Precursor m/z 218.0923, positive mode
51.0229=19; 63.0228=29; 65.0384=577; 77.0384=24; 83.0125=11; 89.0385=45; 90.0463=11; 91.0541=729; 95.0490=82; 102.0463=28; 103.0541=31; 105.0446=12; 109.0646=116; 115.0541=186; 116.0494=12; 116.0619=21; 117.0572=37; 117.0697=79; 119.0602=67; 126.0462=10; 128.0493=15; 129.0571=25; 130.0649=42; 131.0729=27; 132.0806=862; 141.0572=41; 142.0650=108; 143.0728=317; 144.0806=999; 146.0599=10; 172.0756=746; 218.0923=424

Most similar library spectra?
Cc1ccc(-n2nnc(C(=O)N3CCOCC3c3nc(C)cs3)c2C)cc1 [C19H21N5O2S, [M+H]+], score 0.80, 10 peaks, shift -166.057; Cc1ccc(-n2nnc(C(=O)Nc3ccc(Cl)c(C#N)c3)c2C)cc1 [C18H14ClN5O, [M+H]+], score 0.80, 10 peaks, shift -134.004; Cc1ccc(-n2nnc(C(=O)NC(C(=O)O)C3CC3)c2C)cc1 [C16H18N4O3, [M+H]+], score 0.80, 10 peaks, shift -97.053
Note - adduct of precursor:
[M+H]+
Candidate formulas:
C11H11N3O2 (-0.5 ppm), C6H12ClN7 (+3.5 ppm), C6H14F3N3S (-4.7 ppm); 4 CHNOPSFCl formulas within 5 ppm
Determine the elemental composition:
C11H11N3O2
Proposed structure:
Cc1ccc(-n2nnc(C(=O)O)c2C)cc1
Instrument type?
Orbitrap ID-X, MSn scans merged into one pseudo-MS2
Collision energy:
stepped or merged NCE 20/30/40/60
